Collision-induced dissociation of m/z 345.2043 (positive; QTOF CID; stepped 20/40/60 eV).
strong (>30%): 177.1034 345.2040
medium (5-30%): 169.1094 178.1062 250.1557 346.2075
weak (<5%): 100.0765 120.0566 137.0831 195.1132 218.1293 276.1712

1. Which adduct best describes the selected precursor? [M+H]+
2. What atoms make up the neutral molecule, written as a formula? C17H24N6O2
3. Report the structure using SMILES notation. COC1CC(c2ncn[nH]2)N(C(=O)c2cc(C3CCCCC3)n[nH]2)C1
